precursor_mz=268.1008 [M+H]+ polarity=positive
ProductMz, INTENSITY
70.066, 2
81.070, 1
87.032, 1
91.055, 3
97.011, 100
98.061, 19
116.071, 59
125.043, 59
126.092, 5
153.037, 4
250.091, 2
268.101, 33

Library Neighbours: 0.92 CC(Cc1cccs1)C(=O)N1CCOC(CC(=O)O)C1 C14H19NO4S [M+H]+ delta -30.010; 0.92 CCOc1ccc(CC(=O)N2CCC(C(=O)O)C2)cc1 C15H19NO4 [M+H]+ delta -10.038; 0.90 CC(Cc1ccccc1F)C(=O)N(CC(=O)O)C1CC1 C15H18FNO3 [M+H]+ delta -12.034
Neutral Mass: 267.0929
Candidate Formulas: C13H17NO3S (+2.3 ppm), C11H14FN5S (-7.0 ppm), C9H17NO8 (-7.1 ppm), C12H20Cl2FN (-8.1 ppm); 16 CHNOPSFCl formulas within 10 ppm
Formula: C13H17NO3S
Precursor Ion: C13H18NO3S+
Fragments: 125.043 C7H9S+, 116.071 C5H10NO2+, 97.011 C5H5S+
Smiles: CC(Cc1cccs1)C(=O)N1CCC(C(=O)O)C1
Instrument: Bruker timsTOF Pro 2
Collision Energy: stepped 20/40/60 eV
Ccs: 155.4
